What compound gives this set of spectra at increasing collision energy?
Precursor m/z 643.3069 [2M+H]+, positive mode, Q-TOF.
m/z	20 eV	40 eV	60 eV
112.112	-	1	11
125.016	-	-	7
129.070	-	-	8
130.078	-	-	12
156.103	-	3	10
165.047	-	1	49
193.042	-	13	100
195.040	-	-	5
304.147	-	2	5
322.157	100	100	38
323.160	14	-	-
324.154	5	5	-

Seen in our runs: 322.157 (C18H25ClNO2+) tops the low-energy scan, 193.042 (C11H10ClO+) tops the high-energy scan.
Assigned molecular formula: C18H24ClNO2. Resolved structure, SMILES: OC(C)C1CCN(C(=O)C2(Cc3cccc(Cl)c3)CC2)CC1.
